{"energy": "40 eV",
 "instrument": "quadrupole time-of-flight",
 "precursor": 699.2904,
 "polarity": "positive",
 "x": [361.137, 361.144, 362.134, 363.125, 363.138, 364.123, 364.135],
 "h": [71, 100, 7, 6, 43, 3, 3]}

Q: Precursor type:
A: [2M+Na]+
Q: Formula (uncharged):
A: C16H23ClN4O2
